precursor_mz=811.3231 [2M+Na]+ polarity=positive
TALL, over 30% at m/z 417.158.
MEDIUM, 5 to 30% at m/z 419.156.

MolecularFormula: C18H26N4O4S. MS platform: Bruker timsTOF Pro 2. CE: 60 eV. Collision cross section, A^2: 269.5.
